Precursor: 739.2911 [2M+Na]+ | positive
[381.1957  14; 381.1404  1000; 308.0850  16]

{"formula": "C17H21F3N2O3", "precursor_ion": "C34H42F6N4NaO6+", "instrument": "Bruker timsTOF Pro 2", "collision_energy": "60 eV", "ccs": "259.4"}
